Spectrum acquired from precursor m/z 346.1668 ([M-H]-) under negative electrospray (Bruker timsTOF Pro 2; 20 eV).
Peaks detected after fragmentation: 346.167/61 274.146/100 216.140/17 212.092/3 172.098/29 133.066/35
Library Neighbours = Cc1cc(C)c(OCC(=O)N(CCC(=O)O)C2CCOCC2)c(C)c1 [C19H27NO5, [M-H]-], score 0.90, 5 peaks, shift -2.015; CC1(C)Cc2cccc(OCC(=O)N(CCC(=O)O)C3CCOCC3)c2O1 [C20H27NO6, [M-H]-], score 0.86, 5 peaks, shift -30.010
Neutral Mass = 347.1733
Candidate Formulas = C19H25NO5 (+2.3 ppm), C17H27F2NO2S (+2.9 ppm), C9H27Cl2N9O (+7.2 ppm), C14H23F2N5O3 (-8.1 ppm); 39 CHNOPSFCl formulas within 10 ppm
Formula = C19H25NO5
Fragments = 274.146 C16H20NO3-, 216.140 C14H18NO-, 212.092 C10H14NO4-, 172.098 C8H14NO3-, 133.066 C9H9O-
Smiles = O=C(O)CCN(C(=O)COc1ccc2c(c1)CCC2)C1CCOCC1
